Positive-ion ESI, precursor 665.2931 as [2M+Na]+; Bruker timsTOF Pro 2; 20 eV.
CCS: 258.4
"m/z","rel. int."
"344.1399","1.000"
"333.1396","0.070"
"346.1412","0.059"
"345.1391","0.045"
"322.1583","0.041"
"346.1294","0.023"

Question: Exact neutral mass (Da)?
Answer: 321.1511
Question: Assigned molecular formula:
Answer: C16H23N3O2S
Question: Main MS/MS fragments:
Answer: 344.1399 C16H23N3NaO2S+
